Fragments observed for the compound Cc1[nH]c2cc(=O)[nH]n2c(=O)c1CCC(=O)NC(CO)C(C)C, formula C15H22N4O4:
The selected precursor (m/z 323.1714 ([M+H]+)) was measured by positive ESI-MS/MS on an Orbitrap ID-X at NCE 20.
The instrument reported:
intense (above 30% of base peak): 305.1608 [C15H21N4O3+]; 220.0715 [C10H10N3O3+]
moderate (5-30%): 219.0877 [C10H11N4O2+]; 178.0612 [C8H8N3O2+]; 104.1068 [C5H14NO+]
faint (below 5%): 323.1714 [C15H23N4O4+]; 238.0821; 128.1069 [C7H14NO+]
